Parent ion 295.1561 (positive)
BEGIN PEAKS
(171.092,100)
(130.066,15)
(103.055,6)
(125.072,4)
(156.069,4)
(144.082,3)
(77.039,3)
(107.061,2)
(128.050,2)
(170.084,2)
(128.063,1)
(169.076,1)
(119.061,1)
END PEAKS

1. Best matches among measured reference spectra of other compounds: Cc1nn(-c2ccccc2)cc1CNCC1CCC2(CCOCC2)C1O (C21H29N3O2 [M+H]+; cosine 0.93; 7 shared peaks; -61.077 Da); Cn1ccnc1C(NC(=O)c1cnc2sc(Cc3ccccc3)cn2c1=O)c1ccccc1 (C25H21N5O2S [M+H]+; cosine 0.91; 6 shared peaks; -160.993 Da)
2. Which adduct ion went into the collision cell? [M+H]+
3. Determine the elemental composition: C17H18N4O
4. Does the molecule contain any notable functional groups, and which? alcohol, benzene ring, pyridine, pyrazole
5. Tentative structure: C(O)c1ccncc1NCc1cn(-c2ccccc2)nc1C
6. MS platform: Bruker timsTOF Pro 2
7. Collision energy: 40 eV
8. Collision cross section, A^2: 179.1
